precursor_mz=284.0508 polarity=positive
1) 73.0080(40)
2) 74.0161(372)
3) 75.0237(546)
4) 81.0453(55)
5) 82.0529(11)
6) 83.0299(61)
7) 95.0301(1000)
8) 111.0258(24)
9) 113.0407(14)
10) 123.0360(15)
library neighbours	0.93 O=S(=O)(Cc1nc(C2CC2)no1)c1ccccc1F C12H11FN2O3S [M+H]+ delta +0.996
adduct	[M+H]+
candidate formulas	C6H14ClN7S2 (-1.9 ppm), C9H15FNO4PS (-2.9 ppm), C11H10FN3O3S (+2.9 ppm), C10H13Cl2F2N3 (-6.8 ppm), C14H9N3O2S (+7.0 ppm); 45 CHNOPSFCl formulas within 10 ppm
formula	C11H10FN3O3S
fragments	95.0301 C6H4F+
smiles	O=S(=O)(Nc1nnc(C2CC2)o1)c1ccccc1F
instrument	Bruker timsTOF Pro 2
collision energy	60 eV
